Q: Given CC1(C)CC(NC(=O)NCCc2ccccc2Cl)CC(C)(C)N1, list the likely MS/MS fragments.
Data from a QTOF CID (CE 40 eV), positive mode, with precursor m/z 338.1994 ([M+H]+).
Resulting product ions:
+++ (over 30%)	84.0809 123.1174
++ (5 to 30%)	81.0700 139.0313 140.1438 199.0636
+ (up to 5%)	79.0546 95.0857 167.1194 183.1507
Collision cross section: 178.1
